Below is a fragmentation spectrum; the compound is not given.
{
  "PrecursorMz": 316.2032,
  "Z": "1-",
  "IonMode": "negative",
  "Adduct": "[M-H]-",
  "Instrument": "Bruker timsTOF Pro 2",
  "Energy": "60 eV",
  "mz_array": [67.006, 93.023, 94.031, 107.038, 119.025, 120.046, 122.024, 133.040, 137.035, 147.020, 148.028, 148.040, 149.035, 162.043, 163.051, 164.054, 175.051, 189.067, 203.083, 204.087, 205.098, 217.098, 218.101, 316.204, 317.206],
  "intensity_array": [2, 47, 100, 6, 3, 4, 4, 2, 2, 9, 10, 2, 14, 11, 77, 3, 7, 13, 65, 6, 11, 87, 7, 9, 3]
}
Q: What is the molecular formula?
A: C18H27N3O2
Q: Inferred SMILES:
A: CC1CCN(CC2CCCN(C(=O)c3cc(O)ccn3)C2)CC1
